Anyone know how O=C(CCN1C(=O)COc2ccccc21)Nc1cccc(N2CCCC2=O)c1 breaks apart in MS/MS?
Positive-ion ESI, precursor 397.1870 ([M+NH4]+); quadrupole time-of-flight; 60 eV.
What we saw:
+++ >30% | 134.061 [C8H8NO+]
++ 5-30% | 77.039 [C6H5+], 106.066 [C7H8N+], 107.050 [C7H7O+], 150.054 [C8H8NO2+], 162.056 [C9H8NO2+], 177.103 [C10H13N2O+]
+ <5% | 79.055 [C6H7+], 160.076 [C10H10NO+]
